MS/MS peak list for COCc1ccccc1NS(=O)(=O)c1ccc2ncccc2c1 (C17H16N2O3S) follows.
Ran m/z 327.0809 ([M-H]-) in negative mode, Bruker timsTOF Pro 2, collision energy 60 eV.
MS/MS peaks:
92.051(0.331)  116.051(0.071)  120.046(0.067)  128.051(1.000)  144.046(0.506)  150.002(0.064)  230.086(0.110)  231.092(0.078)
Collision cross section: 175.4
